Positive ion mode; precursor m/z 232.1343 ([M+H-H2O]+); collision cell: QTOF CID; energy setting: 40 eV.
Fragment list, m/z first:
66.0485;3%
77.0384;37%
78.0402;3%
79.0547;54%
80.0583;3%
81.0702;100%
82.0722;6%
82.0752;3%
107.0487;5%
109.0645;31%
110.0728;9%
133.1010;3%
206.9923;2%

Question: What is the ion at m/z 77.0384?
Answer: C6H5+
Question: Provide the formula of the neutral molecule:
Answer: C14H19NO3
Question: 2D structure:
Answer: O=C(O)C1CC1C1CC1NC(=O)C12CCCC1C2
